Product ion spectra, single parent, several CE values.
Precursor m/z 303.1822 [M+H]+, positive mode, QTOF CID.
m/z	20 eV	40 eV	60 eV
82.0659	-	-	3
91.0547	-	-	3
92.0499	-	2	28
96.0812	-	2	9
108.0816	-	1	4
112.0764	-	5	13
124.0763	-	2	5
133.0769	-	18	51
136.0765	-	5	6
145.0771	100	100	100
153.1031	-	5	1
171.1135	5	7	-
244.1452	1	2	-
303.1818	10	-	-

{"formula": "C16H22N4O2", "smiles": "Cc1ccc2ncc(CN3CCCC(O)(CC(N)=O)C3)n2c1"}
